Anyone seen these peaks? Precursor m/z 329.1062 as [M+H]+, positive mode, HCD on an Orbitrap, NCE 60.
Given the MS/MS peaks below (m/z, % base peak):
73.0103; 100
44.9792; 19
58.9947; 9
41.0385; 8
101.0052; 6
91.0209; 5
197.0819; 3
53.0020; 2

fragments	73.0103 C3H5S+; 58.9947 C2H3S+; 41.0385 C3H5+
formula	C16H16N4O2S
name	methyl 3-({3-phenyl-[1,2,4]triazolo[4,3-b]pyridazin-6-yl}sulfanyl)butanoate
smiles	COC(=O)CC(C)Sc1ccc2nnc(-c3ccccc3)n2n1
